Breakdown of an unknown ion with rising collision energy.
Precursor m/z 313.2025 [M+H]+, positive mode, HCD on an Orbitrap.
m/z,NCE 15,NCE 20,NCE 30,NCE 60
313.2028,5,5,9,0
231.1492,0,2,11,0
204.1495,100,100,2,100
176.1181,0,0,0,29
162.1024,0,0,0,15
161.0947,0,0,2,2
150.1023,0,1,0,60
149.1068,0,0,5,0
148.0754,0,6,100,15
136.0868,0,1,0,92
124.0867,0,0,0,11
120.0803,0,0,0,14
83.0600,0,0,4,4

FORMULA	C18H24N4O
SMILES	Cc1cc(C)nc(N2CCC(COc3ncccc3C)CC2)n1
